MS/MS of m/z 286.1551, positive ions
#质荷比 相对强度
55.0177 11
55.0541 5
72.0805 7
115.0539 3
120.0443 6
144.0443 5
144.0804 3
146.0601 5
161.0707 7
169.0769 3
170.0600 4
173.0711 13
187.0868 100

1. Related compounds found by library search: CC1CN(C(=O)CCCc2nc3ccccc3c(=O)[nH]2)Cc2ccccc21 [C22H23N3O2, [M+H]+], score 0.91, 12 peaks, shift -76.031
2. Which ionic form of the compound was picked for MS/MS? [M+H]+
3. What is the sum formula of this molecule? C16H19N3O2
4. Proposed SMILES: CC1CC1NC(=O)CCCc1nc2ccccc2c(=O)[nH]1
5. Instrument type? Orbitrap ID-X
6. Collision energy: NCE 60%
